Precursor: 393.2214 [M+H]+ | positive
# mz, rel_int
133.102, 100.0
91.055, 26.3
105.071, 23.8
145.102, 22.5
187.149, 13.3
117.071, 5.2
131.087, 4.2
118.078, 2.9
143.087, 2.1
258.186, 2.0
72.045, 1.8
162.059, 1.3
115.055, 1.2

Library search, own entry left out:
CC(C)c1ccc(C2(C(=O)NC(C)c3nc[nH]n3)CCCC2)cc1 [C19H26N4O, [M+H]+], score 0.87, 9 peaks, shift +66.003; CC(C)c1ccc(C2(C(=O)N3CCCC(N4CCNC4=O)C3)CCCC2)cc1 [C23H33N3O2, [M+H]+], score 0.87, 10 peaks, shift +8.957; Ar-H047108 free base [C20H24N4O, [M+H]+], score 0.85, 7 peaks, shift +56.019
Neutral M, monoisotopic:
392.2134
Based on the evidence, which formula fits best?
C21H32N2O3S
Please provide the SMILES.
S1(=O)(=O)CCN(CCNC(=O)C2(c3ccc(C(C)C)cc3)CCCC2)CC1
Instrument:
Bruker timsTOF Pro 2
Energy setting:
60 eV
CCS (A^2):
201.8
